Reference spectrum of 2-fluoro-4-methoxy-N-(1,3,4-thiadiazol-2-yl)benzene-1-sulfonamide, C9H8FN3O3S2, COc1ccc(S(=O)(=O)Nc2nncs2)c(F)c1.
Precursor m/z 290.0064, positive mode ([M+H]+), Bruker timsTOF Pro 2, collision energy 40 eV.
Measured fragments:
77.039 | 68
82.022 | 23
95.030 | 256
97.045 | 44
110.017 | 273
113.040 | 109
125.040 | 161
141.035 | 1000
189.003 | 69
